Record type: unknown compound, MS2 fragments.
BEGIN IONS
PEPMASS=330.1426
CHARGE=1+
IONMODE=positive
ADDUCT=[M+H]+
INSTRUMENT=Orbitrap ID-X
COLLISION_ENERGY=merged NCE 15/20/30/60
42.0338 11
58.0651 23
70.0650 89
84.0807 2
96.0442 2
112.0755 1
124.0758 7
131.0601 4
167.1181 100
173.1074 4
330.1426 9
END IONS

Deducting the [M+H]+ adduct from the precursor gives 330.1426 - 1.0073 = 329.1353 Da.
Filtering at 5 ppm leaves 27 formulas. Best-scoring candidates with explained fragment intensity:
C15H18F3N3O2 +0.6 ppm, 100%
C13H15N9O2 +1.4 ppm, 100%
C10H16FN9O3 -2.1 ppm, 100%
The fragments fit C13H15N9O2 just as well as C15H18F3N3O2, but the true formula is C15H18F3N3O2 (+0.6 ppm, RDBE 7).
Can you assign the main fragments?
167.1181 C9H15N2O+, loss of C6H4F3NO
124.0758 C7H10NO+, loss of C8H9F3N2O
70.0650 C4H8N+, loss of C11H11F3N2O2; pyrrolinium (proline/pyrrolidine immonium)
58.0651 C3H8N+, loss of C12H11F3N2O2
42.0338 C2H4N+, loss of C13H15F3N2O2
Annotation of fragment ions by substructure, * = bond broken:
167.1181 *C1CN(CC2CC(=O)N(C)C2)C1
70.0650 *CN1CC(*)C1
58.0651 *C1CN(*)C1
Candidate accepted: N1(CC2CC(=O)N(C)C2)CC(Oc2ccnc(C(F)(F)F)c2)C1, C15H18F3N3O2.
